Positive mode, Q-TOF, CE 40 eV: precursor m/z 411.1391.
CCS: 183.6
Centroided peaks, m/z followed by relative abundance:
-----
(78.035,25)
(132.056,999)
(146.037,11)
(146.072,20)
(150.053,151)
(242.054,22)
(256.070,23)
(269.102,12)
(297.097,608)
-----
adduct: [M+H]+
fragments: 297.097 C13H12F3N4O+, 150.053 C6H7F3N+
formula: C17H17F3N6O3
smiles: COCc1noc(CN2CCC(c3nc(-c4cccnc4)no3)(C(F)(F)F)C2)n1
